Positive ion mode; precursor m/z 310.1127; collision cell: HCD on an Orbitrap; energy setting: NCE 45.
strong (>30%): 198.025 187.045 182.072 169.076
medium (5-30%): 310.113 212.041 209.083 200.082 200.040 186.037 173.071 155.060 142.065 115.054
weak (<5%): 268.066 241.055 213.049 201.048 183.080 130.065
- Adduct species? [M+H]+
- If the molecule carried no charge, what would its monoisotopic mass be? 309.1048
- Annotated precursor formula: C16H16N5S+
- Give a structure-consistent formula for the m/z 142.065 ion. C10H8N+
- Losses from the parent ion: C3H6 (propene) to 268.066
- Which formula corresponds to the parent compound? C16H15N5S
- Write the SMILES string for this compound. Cc1cc(-c2nn3c(C(C)C)nnc3s2)c2ccccc2n1
